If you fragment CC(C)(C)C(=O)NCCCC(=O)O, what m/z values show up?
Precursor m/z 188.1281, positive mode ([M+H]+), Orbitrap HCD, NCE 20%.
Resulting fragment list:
57.0697 100
86.0598 79
170.1178 2
188.1285 6
